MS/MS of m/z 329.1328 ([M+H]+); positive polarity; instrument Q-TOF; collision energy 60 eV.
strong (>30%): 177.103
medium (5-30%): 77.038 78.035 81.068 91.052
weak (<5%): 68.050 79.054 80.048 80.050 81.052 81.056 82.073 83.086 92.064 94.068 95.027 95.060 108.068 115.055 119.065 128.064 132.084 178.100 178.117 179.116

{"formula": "C13H15F3N6O", "smiles": "O=C(Nc1nnc(C(F)(F)F)[nH]1)c1cc(C2CCCCC2)n[nH]1"}
